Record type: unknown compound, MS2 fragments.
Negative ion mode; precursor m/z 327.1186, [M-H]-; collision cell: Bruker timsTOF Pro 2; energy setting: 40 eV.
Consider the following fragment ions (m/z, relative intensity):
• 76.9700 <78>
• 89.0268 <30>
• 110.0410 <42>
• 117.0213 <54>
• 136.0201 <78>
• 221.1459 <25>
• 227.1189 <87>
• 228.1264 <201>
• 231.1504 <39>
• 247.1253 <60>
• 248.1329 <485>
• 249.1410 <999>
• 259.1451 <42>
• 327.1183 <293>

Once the [M-H]- adduct is accounted for, M = 327.1186 + 1.0073 = 328.1259 Da.
58 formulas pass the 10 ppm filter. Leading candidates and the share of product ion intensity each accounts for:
C15H21FN2O3S +0.6 ppm, 100%
C18H20N2O2S +4.0 ppm, 99%
C13H26FO4PS -4.5 ppm, 99%
Peak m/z 221.1459 is consistent with C13H18FN2-, a subformula of C15H21FN2O3S but not of C18H20N2O2S.
The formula C15H21FN2O3S best accounts for the observed fragments, at +0.6 ppm and RDBE 6.
Observed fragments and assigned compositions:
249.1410 C14H18FN2O-, loss of CH2O2S
248.1329 C14H17FN2O-, loss of CH3O2S
247.1253 C14H16FN2O-, loss of CH4O2S
228.1264 C14H16N2O-, loss of CH4FO2S
227.1189 C14H15N2O-, loss of CH5FO2S
136.0201 C7H3FNO-, loss of C8H17NO2S
117.0213 C7H3NO-, loss of C8H17FNO2S
110.0410 C6H5FN-, loss of C9H15NO3S
76.9700 CHO2S-, loss of C14H19FN2O
Cleavage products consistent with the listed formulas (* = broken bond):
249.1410 *Nc1cc(C(=O)N2CCCC(C)CC2)ccc1F
248.1329 *Nc1cc(C(=O)N2CCCC(C)CC2)ccc1F
247.1253 *Nc1cc(C(=O)N2CCCC(C)CC2)ccc1F
228.1264 *Nc1cc(C(=O)N2CCCC(C)CC2)ccc1*
All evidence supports C15H21FN2O3S with the connectivity CC1CCCN(C(=O)c2ccc(F)c(NS(C)(=O)=O)c2)CC1.
